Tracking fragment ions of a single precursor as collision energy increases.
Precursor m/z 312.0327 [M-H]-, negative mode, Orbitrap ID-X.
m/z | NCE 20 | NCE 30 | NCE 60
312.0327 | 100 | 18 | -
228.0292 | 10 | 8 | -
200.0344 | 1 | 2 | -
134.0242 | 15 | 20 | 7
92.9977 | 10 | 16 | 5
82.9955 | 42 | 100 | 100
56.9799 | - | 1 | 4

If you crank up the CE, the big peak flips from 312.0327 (C16H10NO4S-) to 82.9955 (C4H3S-).
1. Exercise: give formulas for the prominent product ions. 134.0242 C7H4NO2-, 92.9977 C5HO2-, 82.9955 C4H3S-
2. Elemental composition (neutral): C16H11NO4S
3. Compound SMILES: c1ccc(C(=O)Nc2cccc(OC(=O)c3ccco3)c2)s1
4. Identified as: 3-[(2-thienylcarbonyl)amino]phenyl 2-furoate
